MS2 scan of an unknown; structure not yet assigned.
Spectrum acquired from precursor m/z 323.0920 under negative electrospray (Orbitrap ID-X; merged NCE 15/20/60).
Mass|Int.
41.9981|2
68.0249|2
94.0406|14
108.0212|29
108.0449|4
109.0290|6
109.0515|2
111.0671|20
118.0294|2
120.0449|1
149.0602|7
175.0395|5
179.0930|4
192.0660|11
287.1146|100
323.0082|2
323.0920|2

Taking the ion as [M+Cl]-, the neutral mass is 323.0920 - 34.9694 = 288.1226 Da.
Exam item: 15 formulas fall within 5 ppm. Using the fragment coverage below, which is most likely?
C14H16N4O3 +1.2 ppm, 100%
C12H18F2N4S +2.0 ppm, 94%
C9H17ClN8O +4.2 ppm, 99%
C8H17N8O2P +4.8 ppm, 100%
Fragment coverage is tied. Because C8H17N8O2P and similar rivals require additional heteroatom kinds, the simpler C14H16N4O3 is chosen (+1.2 ppm; RDBE 9).
Identify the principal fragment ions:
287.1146 C14H15N4O3-, loss of hydrogen chloride (ClH)
192.0660 C10H10NO3-, loss of C4H6ClN3
111.0671 C4H7N4-, loss of C10H9ClO3
108.0449 C6H6NO-, loss of C8H10ClN3O2
94.0406 C4H4N3-, loss of C10H12ClNO3
Fragment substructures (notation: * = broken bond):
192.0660 *NC(=O)C1Oc2ccccc2OC1C
111.0671 *NC(C)c1ncn[nH]1
94.0406 *C(C)c1ncn[nH]1
Candidate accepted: CC(NC(=O)C1Oc2ccccc2OC1C)c1ncn[nH]1, C14H16N4O3.
Stereochemistry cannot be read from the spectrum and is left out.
